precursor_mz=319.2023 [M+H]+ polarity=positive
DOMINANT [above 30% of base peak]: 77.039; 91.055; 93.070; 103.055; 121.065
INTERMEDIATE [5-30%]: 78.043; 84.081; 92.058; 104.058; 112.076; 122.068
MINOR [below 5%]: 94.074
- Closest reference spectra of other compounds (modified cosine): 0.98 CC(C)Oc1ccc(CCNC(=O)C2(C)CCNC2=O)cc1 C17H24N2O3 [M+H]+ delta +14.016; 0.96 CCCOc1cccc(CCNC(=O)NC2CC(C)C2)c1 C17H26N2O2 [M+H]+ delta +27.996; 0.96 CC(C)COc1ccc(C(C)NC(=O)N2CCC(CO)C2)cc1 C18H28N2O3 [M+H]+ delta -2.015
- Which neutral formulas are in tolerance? C18H26N2O3 (+2.1 ppm), C16H31O4P (-3.1 ppm), C18H29ClF2 (+7.7 ppm); 17 CHNOPSFCl formulas within 10 ppm
- Molecular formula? C18H26N2O3
- Substructure-indicative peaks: 91.055 = benzyl/tropylium; 77.039 = phenyl
- Deduced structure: CC(C)Oc1ccc(CCNC(=O)C2(C)CCN(C)C2=O)cc1
- Which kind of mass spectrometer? Bruker timsTOF Pro 2
- CE: 60 eV
- Collision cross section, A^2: 177.5
